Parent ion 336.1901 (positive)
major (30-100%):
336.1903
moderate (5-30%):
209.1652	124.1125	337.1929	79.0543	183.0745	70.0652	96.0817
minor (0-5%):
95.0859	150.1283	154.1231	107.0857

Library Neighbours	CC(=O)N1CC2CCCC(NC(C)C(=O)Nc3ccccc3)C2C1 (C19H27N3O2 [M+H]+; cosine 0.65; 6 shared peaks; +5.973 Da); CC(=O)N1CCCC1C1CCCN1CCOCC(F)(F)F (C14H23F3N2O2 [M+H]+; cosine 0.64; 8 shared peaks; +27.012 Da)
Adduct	[M+H]+
Neutral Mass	335.1821
Candidate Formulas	C15H24F3N3O2 (+2.3 ppm), C10H25ClF3N7 (+4.8 ppm), C17H31ClFNS (-6.4 ppm), C15H30NO5P (-10.0 ppm); 29 CHNOPSFCl formulas within 10 ppm
Formula	C15H24F3N3O2
Fragments	209.1652 C12H21N2O+, 183.0745 C6H10F3N2O+, 124.1125 C8H14N+, 79.0543 C6H7+, 70.0652 C4H8N+
Diagnostic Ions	70.0652 = pyrrolinium (proline/pyrrolidine immonium)
Name	2-{1'-acetyl-[2,2'-bipyrrolidin]-1-yl}-N-(2,2,2-trifluoroethyl)propanamide
Smiles	C1CCC(C2CCCN2C(C)=O)N1C(C)C(=O)NCC(F)(F)F
Instrument	Bruker timsTOF Pro 2
Collision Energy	stepped 20/40/60 eV
Ccs	171.4
